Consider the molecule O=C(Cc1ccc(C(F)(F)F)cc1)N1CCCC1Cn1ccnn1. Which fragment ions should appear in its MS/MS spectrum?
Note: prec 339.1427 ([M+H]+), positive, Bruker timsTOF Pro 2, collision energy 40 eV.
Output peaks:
mz,intensity,formula
84.0814,33,C5H10N+
159.0424,26,C8H6F3+
200.0688,2,C10H9F3N+
270.1110,100,C14H15F3NO+
CCS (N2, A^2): 167.5
